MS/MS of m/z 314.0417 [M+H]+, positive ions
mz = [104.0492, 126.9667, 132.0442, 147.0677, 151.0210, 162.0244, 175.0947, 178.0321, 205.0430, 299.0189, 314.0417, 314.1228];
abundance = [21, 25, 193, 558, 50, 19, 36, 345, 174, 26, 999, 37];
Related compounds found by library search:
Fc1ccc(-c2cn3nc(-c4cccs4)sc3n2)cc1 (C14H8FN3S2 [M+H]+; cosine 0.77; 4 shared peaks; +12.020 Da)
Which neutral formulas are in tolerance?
C9H10F3N3O4S (0.0 ppm), C15H11N3OS2 (+0.2 ppm), C11H8FN3O7 (-0.7 ppm), C13H12ClNO6 (-2.8 ppm); 34 CHNOPSFCl formulas within 5 ppm
Determine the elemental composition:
C15H11N3OS2
Can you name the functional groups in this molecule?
methoxy; benzene ring; thiophene; imidazole
Tentative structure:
c1(-c2nn3cc(-c4cccc(OC)c4)nc3s2)cccs1
Instrument:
Orbitrap ID-X
Collision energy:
stepped or merged NCE 20/45/60
